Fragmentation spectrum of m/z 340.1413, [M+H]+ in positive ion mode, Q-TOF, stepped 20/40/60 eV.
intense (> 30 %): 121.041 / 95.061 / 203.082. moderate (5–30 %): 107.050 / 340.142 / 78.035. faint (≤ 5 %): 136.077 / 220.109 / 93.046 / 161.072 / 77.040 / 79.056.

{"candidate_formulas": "C17H17N5O3 (+2.6 ppm), C16H21NO7 (+6.6 ppm), C11H22ClN5O5 (+9.1 ppm); 47 CHNOPSFCl formulas within 10 ppm", "formula": "C17H17N5O3", "fragments": "203.082 C11H11N2O2+, 121.041 C6H5N2O+, 107.050 C7H7O+, 95.061 C5H7N2+, 78.035 C5H4N+", "groups": "methoxy, urea, benzene ring, pyridine", "smiles": "COc1ccccc1C(NC(=O)Nc1ccncc1)c1noc(C)n1"}
